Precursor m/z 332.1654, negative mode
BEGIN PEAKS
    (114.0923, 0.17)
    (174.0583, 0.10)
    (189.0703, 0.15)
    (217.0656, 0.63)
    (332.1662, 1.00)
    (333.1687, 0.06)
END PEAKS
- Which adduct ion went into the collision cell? [M-H]-
- Best-fit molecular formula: C14H27N3O4S
- Annotate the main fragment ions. 217.0656 C8H13N2O3S-, 189.0703 C7H13N2O2S-, 174.0583 C7H12NO2S-, 114.0923 C6H12NO-
- Functional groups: sulfonamide; urea; piperidine; morpholine
- What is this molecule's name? 3-ethyl-N-[(1-methanesulfonylpiperidin-4-yl)methyl]morpholine-4-carboxamide
- Deduced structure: CCC1COCCN1C(=O)NCC1CCN(S(C)(=O)=O)CC1
- Instrument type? Bruker timsTOF Pro 2
- Which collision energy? 20 eV
- Collision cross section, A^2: 179.0
